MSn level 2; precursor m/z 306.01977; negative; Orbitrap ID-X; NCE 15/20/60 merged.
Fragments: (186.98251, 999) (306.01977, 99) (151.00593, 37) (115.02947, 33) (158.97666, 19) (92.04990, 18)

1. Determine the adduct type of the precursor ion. [M-H]-
2. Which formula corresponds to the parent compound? C14H11Cl2N3O
3. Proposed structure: c1cc(Cl)c(Cl)c(C=NNC(=O)Nc2ccccc2)c1
